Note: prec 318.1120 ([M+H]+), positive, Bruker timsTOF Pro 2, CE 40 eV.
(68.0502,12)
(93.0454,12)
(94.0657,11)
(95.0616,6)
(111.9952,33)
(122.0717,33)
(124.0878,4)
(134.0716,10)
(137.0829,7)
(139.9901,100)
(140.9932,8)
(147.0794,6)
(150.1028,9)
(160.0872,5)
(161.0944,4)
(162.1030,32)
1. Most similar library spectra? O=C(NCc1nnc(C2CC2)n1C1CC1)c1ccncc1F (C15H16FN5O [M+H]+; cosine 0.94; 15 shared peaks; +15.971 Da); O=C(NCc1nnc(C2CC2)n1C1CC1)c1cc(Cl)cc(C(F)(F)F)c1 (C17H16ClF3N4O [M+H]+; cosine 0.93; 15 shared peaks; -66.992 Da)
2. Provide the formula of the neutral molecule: C15H16ClN5O
3. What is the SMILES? O=C(NCc1nnc(C2CC2)n1C1CC1)c1ccncc1Cl
4. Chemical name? 3-chloro-N-[(4,5-dicyclopropyl-4H-1,2,4-triazol-3-yl)methyl]pyridine-4-carboxamide
